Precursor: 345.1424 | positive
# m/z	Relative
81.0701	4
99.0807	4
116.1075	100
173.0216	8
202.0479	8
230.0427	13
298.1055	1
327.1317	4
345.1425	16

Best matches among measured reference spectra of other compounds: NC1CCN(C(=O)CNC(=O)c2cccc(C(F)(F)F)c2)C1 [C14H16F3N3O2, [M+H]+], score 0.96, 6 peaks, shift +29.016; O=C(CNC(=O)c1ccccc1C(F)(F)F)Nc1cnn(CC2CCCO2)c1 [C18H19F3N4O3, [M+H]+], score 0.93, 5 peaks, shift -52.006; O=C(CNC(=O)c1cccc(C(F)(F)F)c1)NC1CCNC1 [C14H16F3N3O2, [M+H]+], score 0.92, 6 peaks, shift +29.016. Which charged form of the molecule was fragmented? [M+H]+. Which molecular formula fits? C16H19F3N2O3. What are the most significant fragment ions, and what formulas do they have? 327.1317 C16H18F3N2O2+, 230.0427 C10H7F3NO2+, 202.0479 C9H7F3NO+, 173.0216 C8H4F3O+, 116.1075 C6H14NO+, 99.0807 C6H11O+, 81.0701 C6H9+. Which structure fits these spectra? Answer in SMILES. O=C(CNC(=O)c1ccc(C(F)(F)F)cc1)NCCC1CCCO1. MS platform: Bruker timsTOF Pro 2. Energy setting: 20 eV. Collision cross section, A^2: 184.2.
